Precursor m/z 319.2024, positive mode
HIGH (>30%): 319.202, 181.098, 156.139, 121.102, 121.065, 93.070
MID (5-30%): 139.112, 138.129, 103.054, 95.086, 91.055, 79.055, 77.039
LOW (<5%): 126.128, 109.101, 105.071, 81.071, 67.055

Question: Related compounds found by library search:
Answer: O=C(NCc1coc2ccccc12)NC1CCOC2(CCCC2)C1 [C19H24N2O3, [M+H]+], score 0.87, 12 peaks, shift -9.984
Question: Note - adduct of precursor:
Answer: [M+H]+
Question: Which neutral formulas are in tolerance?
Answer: C15H27FN2O4 (-1.1 ppm), C18H26N2O3 (+2.5 ppm), C17H31ClO3 (-3.3 ppm), C13H27ClN6O (+5.1 ppm), C12H27N6O2P (+5.7 ppm); 17 CHNOPSFCl formulas within 10 ppm
Question: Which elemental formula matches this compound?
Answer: C18H26N2O3
Question: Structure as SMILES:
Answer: CC(NC(=O)NC1CCOC12CCCCC2)c1cccc(O)c1
Question: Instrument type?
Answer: Bruker timsTOF Pro 2
Question: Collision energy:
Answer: 20/40/60 eV combined
Question: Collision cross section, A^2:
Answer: 173.5
